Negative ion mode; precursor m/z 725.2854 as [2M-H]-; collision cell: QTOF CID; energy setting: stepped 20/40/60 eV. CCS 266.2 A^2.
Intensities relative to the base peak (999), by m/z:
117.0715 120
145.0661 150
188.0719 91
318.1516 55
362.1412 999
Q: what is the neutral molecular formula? C22H21NO4. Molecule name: (3S,4R)-1-(5,6-dimethyl-1-benzofuran-2-carbonyl)-4-phenylpyrrolidine-3-carboxylic acid. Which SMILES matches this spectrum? Cc1cc2cc(C(=O)N3CC(C(=O)O)C(c4ccccc4)C3)oc2cc1C.
